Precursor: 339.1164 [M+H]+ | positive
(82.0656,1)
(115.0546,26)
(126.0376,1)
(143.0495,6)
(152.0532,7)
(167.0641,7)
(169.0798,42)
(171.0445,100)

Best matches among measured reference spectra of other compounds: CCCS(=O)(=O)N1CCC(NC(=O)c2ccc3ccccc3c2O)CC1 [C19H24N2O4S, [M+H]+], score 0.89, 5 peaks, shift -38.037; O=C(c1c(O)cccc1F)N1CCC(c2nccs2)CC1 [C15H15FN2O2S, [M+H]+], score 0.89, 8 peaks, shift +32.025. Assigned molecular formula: C19H18N2O2S. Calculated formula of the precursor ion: C19H19N2O2S+. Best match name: 3-[4-(1,3-thiazol-2-yl)piperidine-1-carbonyl]naphthalen-2-ol. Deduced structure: O=C(c1cc2ccccc2cc1O)N1CCC(c2nccs2)CC1. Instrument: Bruker timsTOF Pro 2. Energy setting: 40 eV. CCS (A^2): 180.8.
